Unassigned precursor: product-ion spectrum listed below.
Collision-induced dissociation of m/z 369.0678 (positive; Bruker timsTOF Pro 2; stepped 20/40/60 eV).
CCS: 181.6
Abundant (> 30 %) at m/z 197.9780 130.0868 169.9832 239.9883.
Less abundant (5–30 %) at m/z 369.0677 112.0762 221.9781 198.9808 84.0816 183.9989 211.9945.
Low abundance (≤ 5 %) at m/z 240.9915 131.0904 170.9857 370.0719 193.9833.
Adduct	[M+H]+
Formula	C16H17ClN2O4S
Smiles	O=C(O)C1CCCN(C(=O)CC2Sc3ccc(Cl)cc3NC2=O)C1
